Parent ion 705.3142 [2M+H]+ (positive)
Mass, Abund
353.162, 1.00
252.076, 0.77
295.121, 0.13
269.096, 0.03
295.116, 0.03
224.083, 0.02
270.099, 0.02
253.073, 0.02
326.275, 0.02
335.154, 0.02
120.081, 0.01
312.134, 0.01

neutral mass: 352.1535
formula: C19H20N4O3
groups: amide, alcohol, benzene ring, pyridine, imidazole
smiles: Cn1c(=O)[nH]c2ncc(-c3cccc(C(=O)NC4CC(C)(O)C4)c3)cc21
instrument: Bruker timsTOF Pro 2
collision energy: 60 eV
ccs: 277.5
